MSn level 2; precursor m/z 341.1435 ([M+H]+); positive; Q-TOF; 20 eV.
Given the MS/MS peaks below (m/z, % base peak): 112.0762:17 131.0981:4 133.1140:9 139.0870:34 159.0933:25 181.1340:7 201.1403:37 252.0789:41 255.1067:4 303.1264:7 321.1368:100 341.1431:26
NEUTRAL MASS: 340.1354
PRECURSOR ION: C17H23ClFN2O2+
FRAGMENTS: 321.1368 C17H22ClN2O2+; 252.0789 C13H15ClNO2+; 139.0870 C7H11N2O+
NEUTRAL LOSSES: FH (hydrogen fluoride) to 321.1368
FORMULA: C17H22ClFN2O2
RDBE: 7
GROUPS: amide; secondary amine; benzene ring; aryl chloride
SMILES: CC1(F)CNCCN(C(=O)C2CCOC2c2ccc(Cl)cc2)C1
